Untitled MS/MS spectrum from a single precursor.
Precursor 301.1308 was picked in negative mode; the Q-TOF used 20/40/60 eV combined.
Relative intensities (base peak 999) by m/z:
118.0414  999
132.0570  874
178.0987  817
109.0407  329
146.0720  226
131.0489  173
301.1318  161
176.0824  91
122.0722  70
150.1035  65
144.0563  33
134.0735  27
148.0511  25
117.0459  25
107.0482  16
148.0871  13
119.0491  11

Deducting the [M-H]- adduct from the precursor gives 301.1308 + 1.0073 = 302.1381 Da.
Of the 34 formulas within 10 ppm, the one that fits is C15H18N4O3 (+0.6 ppm, RDBE 9).
Proposed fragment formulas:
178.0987 C9H12N3O-, loss of C6H5NO2
176.0824 C9H10N3O-, loss of C6H7NO2
146.0720 C8H8N3-, loss of C7H9NO3
132.0570 C7H6N3-, loss of C8H11NO3
122.0722 C6H8N3-, loss of C9H9NO3
118.0414 C6H4N3-, loss of C9H13NO3
109.0407 C5H5N2O-, loss of C10H12N2O2
For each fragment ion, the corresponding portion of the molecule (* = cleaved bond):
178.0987 *Nc1cccnc1N1CCOCC1
176.0824 *Nc1cccnc1N1CCOCC1
Identified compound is 3-[(furan-3-yl)methyl]-1-[2-(morpholin-4-yl)pyridin-3-yl]urea; C15H18N4O3; O=C(NCc1ccoc1)Nc1cccnc1N1CCOCC1
